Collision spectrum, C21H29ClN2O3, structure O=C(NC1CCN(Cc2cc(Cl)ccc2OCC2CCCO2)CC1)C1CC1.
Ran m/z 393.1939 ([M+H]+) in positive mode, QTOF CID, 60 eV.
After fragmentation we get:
146.0733, 999 / 125.0161, 530 C7H6Cl+ / 117.0707, 435 / 155.0264, 342 C8H8ClO+ / 115.0551, 342 / 131.0499, 314 C9H7O+ / 141.0107, 280 C7H6ClO+ / 153.0471, 237 C9H10Cl+ / 145.0659, 220 C10H9O+ / 179.0265, 208 C10H8ClO+ / 91.0552, 191 C7H7+ / 181.0423, 139 C10H10ClO+ / 139.0318, 105 C8H8Cl+ / 77.0399, 72 C6H5+ / 113.0161, 63 C6H6Cl+ / 163.0317, 60 C10H8Cl+ / 129.0706, 58 C10H9+ / 151.0315, 51 C9H8Cl+ / 127.0317, 51 C7H8Cl+ / 128.0625, 49 C10H8+
Ion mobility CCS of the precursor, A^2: 194.7
